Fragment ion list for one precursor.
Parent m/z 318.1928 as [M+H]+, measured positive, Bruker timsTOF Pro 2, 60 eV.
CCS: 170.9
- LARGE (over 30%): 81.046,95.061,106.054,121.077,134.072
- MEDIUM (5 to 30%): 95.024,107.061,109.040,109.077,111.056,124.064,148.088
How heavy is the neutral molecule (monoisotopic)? 317.1852. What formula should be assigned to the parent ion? C16H24N5O2+. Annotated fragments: 134.072 C7H8N3+, 121.077 C7H9N2+, 109.077 C6H9N2+, 107.061 C6H7N2+, 106.054 C6H6N2+, 95.061 C5H7N2+, 95.024 C4H3N2O+, 81.046 C4H5N2+. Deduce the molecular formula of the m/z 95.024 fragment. C4H3N2O+. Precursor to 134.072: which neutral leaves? C9H16N2O2. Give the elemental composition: C16H23N5O2. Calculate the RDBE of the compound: 8. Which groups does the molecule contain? methoxy; secondary amine; pyrazole; pyrimidine. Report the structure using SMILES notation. c1cc(CNC2CCOC2c2ccnn2C(C)C)nc(OC)n1. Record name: (2S,3S)-N-[(2-methoxypyrimidin-4-yl)methyl]-2-[1-(propan-2-yl)-1H-pyrazol-5-yl]oxolan-3-amine.
